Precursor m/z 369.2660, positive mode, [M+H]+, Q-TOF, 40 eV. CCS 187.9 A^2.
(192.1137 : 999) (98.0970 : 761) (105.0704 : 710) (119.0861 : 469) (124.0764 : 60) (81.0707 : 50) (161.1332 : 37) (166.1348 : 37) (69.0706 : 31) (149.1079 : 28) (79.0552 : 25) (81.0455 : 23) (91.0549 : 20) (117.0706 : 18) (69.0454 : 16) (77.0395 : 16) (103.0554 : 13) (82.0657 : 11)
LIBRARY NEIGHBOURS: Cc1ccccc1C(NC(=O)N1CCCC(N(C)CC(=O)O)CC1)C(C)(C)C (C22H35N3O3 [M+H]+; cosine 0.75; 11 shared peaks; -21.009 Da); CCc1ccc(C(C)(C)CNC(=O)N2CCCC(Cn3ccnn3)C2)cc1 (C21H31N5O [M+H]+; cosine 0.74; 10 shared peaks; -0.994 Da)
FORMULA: C22H32N4O
FRAGMENTS: 192.1137 C10H14N3O+; 166.1348 C9H16N3+; 161.1332 C12H17+; 124.0764 C7H10NO+; 105.0704 C8H9+; 98.0970 C6H12N+; 81.0707 C6H9+; 69.0706 C5H9+
SMILES: Cc1cccc(C(NC(=O)N2CCC(Cn3cccn3)CC2)C(C)(C)C)c1
